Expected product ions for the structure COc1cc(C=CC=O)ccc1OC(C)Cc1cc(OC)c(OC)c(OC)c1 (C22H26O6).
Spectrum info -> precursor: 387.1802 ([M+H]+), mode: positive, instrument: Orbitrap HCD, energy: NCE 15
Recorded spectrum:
(287.129, 4) | (249.113, 2) | (223.116, 66) | (209.118, 100) | (209.081, 11) | (179.071, 10) | (139.075, 3)
